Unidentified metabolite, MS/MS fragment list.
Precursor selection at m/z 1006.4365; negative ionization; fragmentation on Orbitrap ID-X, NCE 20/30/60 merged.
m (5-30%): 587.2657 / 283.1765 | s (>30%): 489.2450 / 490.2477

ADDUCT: [M]-
NEUTRAL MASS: 1006.4365
PRECURSOR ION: C43H66N12O12S2-
FORMULA: C43H66N12O12S2
RDBE: 17
CLASS: Amino acids, peptides, and analogues
NP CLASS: Amino acids and Peptides; Oligopeptides
GROUPS: amide; lactam; phenol; primary amine; benzene ring; pyrrolidine
SMILES: CC(C)CC(NC(=O)C1CCCN1C(=O)C1CSSCC(N)C(=O)NC(Cc2ccc(O)cc2)C(=O)NC(C(C)CC)C(=O)NC(CCC(N)=O)C(=O)NC(CC(N)=O)C(=O)N1)C(=O)NCC(N)=O
NAME: oxystin
REPORTED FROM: Oxystelma esculentum
